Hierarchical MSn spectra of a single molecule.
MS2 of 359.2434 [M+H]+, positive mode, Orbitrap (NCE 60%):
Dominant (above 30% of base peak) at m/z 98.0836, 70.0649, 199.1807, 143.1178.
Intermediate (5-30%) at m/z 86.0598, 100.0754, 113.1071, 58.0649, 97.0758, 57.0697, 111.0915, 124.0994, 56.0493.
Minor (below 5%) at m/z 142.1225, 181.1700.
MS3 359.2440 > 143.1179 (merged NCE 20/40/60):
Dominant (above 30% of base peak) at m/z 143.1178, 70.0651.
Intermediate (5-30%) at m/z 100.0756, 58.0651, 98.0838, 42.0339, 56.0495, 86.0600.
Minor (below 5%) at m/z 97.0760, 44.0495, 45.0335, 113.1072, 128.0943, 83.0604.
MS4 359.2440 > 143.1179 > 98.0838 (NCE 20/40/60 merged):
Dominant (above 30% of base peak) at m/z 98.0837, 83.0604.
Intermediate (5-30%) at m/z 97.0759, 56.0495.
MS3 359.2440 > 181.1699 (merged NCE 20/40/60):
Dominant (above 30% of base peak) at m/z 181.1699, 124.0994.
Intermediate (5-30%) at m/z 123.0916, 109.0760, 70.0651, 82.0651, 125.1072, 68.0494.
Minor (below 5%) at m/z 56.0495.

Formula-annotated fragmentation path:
C20H31N4O2+ -(C13H16N2O)-> C7H15N2O+ -(C2H5O)-> C5H10N2+
C20H31N4O2+ -(C9H10N2O2)-> C11H21N2+
Top-ranked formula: C20H30N4O2
Please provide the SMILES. Cc1ccc(-c2noc(CN3CCN(CC(O)C(C)(C)C)CC3)n2)cc1
